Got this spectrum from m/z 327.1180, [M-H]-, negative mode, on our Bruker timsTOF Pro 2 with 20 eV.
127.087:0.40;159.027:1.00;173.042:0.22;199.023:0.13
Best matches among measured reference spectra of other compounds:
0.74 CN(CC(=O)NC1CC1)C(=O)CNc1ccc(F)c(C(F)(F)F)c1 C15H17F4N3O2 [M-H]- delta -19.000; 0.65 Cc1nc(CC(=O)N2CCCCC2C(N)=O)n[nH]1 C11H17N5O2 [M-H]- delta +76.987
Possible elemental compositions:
C18H20N2O2S (+2.2 ppm), C8H18F2N8O2S (+3.4 ppm), C14H20N2O7 (-5.4 ppm), C13H18F2N6S (-8.8 ppm), C10H18F6N2O3 (+9.5 ppm); 60 CHNOPSFCl formulas within 10 ppm
Formula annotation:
C18H20N2O2S
Please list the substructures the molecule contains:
amide, thioether, benzene ring
Write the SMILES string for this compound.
CN(CC(=O)NC1CC1)C(=O)CSc1ccc2ccccc2c1
